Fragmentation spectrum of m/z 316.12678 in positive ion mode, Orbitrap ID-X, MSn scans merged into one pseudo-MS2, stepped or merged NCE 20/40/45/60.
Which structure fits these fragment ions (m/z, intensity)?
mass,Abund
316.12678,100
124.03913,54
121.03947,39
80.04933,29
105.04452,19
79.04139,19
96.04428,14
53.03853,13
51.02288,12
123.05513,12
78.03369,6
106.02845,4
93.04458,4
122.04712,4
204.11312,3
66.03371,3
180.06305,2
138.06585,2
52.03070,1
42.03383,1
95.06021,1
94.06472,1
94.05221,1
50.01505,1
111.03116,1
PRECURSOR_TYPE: [M+H]+. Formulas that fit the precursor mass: C14H16F3N3O2 (+0.1 ppm), C9H22FN5O2S2 (-1.2 ppm), C12H21N5OS2 (+2.4 ppm), C17H18FN3S (-3.3 ppm); 23 CHNOPSFCl formulas within 5 ppm. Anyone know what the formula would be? C14H16F3N3O2. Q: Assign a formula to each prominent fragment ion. 123.05513 C6H7N2O+, 121.03947 C6H5N2O+, 105.04452 C6H5N2+, 80.04933 C5H6N+, 79.04139 C5H5N+, 78.03369 C5H4N+, 53.03853 C4H5+, 51.02288 C4H3+. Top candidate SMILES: CC(C)CC1=NN(C(=O)c2ccncc2)C(O)(C(F)(F)F)C1.
